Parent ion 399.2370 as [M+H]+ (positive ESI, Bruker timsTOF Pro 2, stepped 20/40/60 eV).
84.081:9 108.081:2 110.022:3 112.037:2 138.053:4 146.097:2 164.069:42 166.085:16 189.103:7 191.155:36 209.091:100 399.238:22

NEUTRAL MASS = 398.2293
FORMULA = C20H29F3N4O
SMILES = CN(c1ccccc1)C1CCN(C(=O)NCC2CCN(CC(F)(F)F)C2)CC1
